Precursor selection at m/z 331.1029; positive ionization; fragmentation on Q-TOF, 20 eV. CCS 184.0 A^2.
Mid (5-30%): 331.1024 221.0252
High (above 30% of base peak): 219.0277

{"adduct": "[M+H]+", "formula": "C16H15FN4OS", "fragments": "219.0277 C12H8FOS+", "smiles": "Cc1sc(C(=O)NCc2ncnn2C)cc1-c1ccc(F)cc1"}
